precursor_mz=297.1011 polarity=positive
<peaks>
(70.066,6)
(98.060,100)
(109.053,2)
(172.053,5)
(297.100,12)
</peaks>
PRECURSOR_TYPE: [M+H]+
So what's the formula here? C14H17ClN2O3
Which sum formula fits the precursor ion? C14H18ClN2O3+
Write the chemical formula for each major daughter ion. 172.053 C8H11ClNO+, 98.060 C5H8NO+, 70.066 C4H8N+
Neutral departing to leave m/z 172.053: C6H7NO2
Structural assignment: CCOc1ccc(NC(=O)C2CCCC(=O)N2)cc1Cl
MS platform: Bruker timsTOF Pro 2
CE: 20/40/60 eV combined
CCS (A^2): 178.0
